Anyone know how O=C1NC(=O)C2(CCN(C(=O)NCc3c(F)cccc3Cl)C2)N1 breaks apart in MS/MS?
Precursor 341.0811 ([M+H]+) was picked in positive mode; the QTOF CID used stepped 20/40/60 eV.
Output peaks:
84.045 / 0.032 (C4H6NO+)
85.077 / 0.032 (C4H9N2+)
97.040 / 0.034 (C4H5N2O+)
99.019 / 0.054 (C3H3N2O2+)
107.029 / 0.020 (C7H4F+)
111.019 / 0.023 (C4H3N2O2+)
111.056 / 0.064 (C5H7N2O+)
127.051 / 0.241 (C5H7N2O2+)
138.067 / 0.036 (C6H8N3O+)
139.050 / 0.064 (C6H7N2O2+)
143.006 / 0.389 (C7H5ClF+)
156.077 / 1.000 (C6H10N3O2+)
182.056 / 0.083 (C7H8N3O3+)
341.081 / 0.097 (C14H15ClFN4O3+)
Collision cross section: 175.4
